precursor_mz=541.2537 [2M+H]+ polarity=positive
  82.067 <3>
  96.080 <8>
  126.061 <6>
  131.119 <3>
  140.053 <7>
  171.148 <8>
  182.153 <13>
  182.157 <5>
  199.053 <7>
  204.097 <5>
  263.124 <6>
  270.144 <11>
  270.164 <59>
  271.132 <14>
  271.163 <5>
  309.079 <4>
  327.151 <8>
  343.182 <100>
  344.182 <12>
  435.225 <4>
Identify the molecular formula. C13H14N6O. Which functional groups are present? amide, pyridine, imidazole. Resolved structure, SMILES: n1cn(C)c2ncc(C(=O)NCCn3ccnc3)cc12. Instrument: Bruker timsTOF Pro 2. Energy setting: 20/40/60 eV combined. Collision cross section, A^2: 217.8.
